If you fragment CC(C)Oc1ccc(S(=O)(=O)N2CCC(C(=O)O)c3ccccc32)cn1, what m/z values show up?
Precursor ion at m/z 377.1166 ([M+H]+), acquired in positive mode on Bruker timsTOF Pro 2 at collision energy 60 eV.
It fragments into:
**Large (30-100%)** 132.0814 [C9H10N+]
**Medium (5-30%)** 95.0370 [C5H5NO+] 117.0580 [C8H7N+] 130.0659 [C9H8N+]
**Small (0-5%)** 115.0547 [C9H7+] 177.0792 [C10H11NO2+]
Ion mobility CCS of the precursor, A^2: 180.6
